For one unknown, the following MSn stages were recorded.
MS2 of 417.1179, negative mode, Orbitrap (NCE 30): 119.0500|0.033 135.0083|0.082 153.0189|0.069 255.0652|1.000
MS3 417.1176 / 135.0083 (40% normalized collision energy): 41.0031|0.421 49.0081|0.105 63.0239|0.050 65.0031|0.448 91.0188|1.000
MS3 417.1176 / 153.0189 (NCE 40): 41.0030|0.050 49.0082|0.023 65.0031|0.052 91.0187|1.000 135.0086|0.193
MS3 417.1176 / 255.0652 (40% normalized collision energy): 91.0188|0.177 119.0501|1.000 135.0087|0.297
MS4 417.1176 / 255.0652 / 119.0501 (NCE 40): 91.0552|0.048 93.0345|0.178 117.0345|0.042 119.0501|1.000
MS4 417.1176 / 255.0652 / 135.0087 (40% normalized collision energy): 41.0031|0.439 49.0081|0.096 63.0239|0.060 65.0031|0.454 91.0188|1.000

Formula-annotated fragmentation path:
C21H21O9-, minus C14H18O6 gives C7H3O3-
C21H21O9-, minus C6H10O5 gives C15H11O4-, minus C7H4O3 gives C8H7O-
C21H21O9-, minus C6H10O5 gives C15H11O4-, minus C8H8O gives C7H3O3-
- Adduct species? [M-H]-
- Identify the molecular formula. C21H22O9
- Natural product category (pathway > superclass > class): Shikimates and Phenylpropanoids / Flavonoids
- Structural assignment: O=C1CC(c2ccc(OC3OC(CO)C(O)C(O)C3O)cc2)Oc2cc(O)ccc21
- What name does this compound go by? Liquiritin
- What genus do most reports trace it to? Glycyrrhiza
